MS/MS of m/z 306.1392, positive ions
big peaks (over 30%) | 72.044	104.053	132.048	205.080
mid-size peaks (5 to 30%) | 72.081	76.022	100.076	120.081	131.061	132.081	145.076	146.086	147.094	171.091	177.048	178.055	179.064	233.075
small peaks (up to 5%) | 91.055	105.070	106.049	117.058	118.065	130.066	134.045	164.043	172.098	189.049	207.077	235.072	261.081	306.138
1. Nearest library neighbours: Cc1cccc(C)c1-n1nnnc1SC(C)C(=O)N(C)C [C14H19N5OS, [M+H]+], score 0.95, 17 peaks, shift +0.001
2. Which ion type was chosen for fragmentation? [M+H]+
3. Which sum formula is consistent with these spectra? C14H19N5OS
4. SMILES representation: Cc1ccc(-n2nnnc2SC(C)C(=O)N(C)C)c(C)c1
5. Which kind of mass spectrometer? Bruker timsTOF Pro 2
6. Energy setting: stepped 20/40/60 eV
7. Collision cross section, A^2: 170.2
